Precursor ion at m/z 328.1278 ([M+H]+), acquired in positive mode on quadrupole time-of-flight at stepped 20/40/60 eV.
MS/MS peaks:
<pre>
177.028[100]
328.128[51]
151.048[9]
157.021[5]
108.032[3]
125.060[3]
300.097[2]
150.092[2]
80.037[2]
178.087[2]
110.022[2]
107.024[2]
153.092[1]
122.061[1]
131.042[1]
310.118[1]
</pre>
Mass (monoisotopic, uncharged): 327.1195
Elemental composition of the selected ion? C15H17F3N3O2+
Identify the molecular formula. C15H16F3N3O2
Unsaturation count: 8
Can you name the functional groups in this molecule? amide; benzene ring; pyrazole; trifluoromethyl
Annotation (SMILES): CCOc1cc(NC(=O)c2cnn(CC(F)(F)F)c2)ccc1C
Substance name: N-(3-ethoxy-4-methylphenyl)-1-(2,2,2-trifluoroethyl)-1H-pyrazole-4-carboxamide
